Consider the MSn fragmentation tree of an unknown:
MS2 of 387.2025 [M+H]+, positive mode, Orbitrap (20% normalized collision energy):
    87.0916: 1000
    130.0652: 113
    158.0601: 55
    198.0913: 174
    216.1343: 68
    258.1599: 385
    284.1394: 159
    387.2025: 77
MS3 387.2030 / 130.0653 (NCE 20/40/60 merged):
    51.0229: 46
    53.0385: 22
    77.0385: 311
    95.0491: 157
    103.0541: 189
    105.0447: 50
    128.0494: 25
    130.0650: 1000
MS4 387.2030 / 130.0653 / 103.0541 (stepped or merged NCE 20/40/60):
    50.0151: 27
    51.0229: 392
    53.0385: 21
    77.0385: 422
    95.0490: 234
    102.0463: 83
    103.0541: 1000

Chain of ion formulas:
C20H27N4O4+, minus C11H19N3O4 gives C9H8N+, minus CHN gives C8H7+
{"formula": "C20H26N4O4", "smiles": "COC(=O)C(C)NC(=O)N1CCN(C(=O)CCc2c[nH]c3ccccc23)CC1", "name": "(S)-methyl 2-(4-(3-(1H-indol-3-yl)propanoyl)piperazine-1-carboxamido)propanoate"}
